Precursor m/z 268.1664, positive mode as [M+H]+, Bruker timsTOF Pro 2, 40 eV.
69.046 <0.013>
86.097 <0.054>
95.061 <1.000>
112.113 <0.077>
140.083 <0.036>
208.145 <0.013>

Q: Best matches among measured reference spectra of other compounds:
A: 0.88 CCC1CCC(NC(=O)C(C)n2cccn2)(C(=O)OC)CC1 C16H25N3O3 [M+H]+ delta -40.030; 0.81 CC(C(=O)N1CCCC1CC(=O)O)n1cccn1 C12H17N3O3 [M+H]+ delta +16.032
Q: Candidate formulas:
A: C10H22FN3O4 (-1.2 ppm), C13H21N3O3 (+3.1 ppm), C11H23F2N3S (+3.9 ppm), C11H18FN7 (-6.2 ppm), C13H24ClF2N (+9.7 ppm); 11 CHNOPSFCl formulas within 10 ppm
Q: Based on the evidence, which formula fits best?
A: C13H21N3O3
Q: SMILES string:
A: COC(=O)C(NC(=O)C(C)n1cccn1)C(C)(C)C
Q: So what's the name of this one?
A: methyl 3,3-dimethyl-2-[2-(1H-pyrazol-1-yl)propanamido]butanoate
